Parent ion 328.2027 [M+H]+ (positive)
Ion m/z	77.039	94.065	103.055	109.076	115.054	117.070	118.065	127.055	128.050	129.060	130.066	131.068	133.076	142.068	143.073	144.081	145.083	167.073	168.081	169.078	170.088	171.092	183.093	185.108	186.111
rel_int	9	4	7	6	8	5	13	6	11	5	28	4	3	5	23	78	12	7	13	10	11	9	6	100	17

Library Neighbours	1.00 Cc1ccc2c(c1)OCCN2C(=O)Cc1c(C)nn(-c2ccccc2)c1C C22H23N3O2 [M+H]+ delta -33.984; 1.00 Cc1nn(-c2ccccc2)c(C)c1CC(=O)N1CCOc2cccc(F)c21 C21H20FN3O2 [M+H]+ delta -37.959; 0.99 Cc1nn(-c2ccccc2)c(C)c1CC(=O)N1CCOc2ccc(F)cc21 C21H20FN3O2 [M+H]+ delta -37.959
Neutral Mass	327.1947
Formula	C19H25N3O2
Precursor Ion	C19H26N3O2+
Fragments	185.108 C12H13N2+, 169.078 C11H9N2+, 168.081 C12H10N+
Groups	amide; benzene ring; morpholine; pyrazole
Smiles	O1CCN(C(=O)Cc2c(C)nn(-c3ccccc3)c2C)C(C)(C)C1
Instrument	Bruker timsTOF Pro 2
Collision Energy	60 eV
Ccs	185.8
